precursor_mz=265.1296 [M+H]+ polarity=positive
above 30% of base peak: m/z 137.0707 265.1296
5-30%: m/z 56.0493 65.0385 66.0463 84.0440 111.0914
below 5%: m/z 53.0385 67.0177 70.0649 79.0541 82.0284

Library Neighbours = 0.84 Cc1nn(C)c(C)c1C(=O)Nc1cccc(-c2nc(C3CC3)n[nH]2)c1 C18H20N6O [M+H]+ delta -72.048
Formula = C12H16N4O3
Fragments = 137.0707 C7H9N2O+, 111.0914 C6H11N2+, 56.0493 C3H6N+
Smiles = Cc1nn(C)c(C)c1C(=O)NC1CCC(=O)NC1=O
Instrument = Orbitrap ID-X, MSn scans merged into one pseudo-MS2
Collision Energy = merged NCE 20/30/40/60
